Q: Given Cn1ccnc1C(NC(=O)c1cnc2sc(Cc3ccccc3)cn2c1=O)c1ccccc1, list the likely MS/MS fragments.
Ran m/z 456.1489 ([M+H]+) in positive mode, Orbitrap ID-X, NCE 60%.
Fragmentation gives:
103.0540	6;
130.0650	28;
144.0807	4;
170.0840	9;
171.0918	100;
219.0593	5;
287.0503	3
